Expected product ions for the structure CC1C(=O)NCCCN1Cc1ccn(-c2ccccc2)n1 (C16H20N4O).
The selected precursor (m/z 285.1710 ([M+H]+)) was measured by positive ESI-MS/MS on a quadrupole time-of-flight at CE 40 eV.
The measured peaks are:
Product m/z    RA             ion
116.0503       0.04
117.0582       0.06
130.0660       0.10
157.0768       1.00           C10H9N2+
Ion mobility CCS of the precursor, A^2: 170.3
